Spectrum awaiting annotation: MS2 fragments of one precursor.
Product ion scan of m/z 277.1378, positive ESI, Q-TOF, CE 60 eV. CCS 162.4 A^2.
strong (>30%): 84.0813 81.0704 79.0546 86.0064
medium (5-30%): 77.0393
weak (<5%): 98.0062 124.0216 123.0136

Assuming [M+H]+, what neutral mass results? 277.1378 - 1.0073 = 276.1305 Da.
Taking C15H20N2OS from the 21 candidates at 10 ppm (+3.2 ppm error, RDBE 7).
Fragment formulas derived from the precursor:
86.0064 C3H4NS+, loss of C12H17NO
84.0813 C5H10N+, loss of C10H11NOS; tetrahydropyridinium (piperidine type)
81.0704 C6H9+, loss of C9H12N2OS
79.0546 C6H7+, loss of C9H14N2OS
77.0393 C6H5+, loss of C9H16N2OS
Pieces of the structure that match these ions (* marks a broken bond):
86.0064 *c1nccs1
84.0813 *C1CCCCN1*
81.0704 *C1CC=CCC1
79.0546 *C1CC=CCC1
Annotation: O=C(C1CC=CCC1)N1CCCCC1c1nccs1, C15H20N2OS
